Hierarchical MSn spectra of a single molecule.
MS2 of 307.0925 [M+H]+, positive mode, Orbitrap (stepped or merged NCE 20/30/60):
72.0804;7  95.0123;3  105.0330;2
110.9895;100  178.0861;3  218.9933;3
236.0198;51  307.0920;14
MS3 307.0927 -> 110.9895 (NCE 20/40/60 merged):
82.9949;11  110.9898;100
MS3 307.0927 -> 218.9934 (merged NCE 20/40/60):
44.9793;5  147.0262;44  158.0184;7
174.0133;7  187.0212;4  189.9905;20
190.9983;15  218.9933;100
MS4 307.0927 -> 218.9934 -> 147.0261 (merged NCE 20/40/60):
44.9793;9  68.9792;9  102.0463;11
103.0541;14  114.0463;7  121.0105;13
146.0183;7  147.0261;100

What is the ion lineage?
C15H19N2OS2+ -(C10H16N2S)-> C5H3OS+
C15H19N2OS2+ -(C4H12N2)-> C11H7OS2+ -(C2OS)-> C9H7S+
- State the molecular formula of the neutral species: C15H18N2OS2
- Predicted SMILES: O=C(NCC(c1ccsc1)N1CCCC1)c1cccs1
